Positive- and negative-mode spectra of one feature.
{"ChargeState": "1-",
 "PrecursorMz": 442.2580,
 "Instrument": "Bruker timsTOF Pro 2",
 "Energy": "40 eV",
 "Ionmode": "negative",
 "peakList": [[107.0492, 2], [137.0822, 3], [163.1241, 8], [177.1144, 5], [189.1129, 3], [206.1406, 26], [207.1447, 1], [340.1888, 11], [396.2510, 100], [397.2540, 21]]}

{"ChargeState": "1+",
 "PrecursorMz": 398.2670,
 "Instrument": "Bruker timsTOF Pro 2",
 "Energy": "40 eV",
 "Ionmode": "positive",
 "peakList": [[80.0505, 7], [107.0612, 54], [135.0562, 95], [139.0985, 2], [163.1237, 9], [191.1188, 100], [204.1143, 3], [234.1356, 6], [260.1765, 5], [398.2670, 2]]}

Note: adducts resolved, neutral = 397.2598 from 442.2580 as [M+HCOO]-; 397.2597 from 398.2670 as [M+H]+.
formula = C21H31N7O
fragments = from the [M+HCOO]- precursor, 396.2510 C21H30N7O-, 340.1888 C17H22N7O-, 206.1406 C10H16N5-, 177.1144 C9H13N4-, 163.1241 C10H15N2-
smiles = C1(c2c(C(=O)N3CCC(N(C)Cc4nccc(N)n4)C3)cnn2C(C)CC)CC1
